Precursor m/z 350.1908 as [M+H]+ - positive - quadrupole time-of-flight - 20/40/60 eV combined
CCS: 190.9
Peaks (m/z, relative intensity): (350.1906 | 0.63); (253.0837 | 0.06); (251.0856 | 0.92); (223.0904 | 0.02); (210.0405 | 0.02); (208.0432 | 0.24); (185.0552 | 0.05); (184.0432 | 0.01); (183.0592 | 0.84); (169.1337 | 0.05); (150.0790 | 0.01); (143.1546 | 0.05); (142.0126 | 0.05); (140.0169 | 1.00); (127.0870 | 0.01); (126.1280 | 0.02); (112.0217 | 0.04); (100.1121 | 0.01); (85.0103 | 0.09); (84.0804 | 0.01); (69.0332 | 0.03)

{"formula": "C18H27N3O2S", "name": "5-cyclopropaneamido-N-{2-[cyclopropyl(propan-2-yl)amino]ethyl}-3-methylthiophene-2-carboxamide", "smiles": "Cc1cc(NC(=O)C2CC2)sc1C(=O)NCCN(C(C)C)C1CC1"}
